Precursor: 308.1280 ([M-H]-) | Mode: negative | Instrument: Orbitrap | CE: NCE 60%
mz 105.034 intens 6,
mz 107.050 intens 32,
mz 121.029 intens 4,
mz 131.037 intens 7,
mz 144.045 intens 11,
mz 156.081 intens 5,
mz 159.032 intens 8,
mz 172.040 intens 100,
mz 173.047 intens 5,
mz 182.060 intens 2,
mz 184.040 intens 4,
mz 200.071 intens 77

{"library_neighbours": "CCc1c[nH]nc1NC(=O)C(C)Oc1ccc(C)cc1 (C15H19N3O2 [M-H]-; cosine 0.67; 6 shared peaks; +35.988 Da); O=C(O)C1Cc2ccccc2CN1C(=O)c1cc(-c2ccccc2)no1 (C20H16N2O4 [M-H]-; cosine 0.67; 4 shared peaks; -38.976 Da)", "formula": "C19H19NO3", "groups": "benzene ring; pyridine", "smiles": "O=c1c(CCCOCc2ccccc2)c(O)[nH]c2ccccc12"}
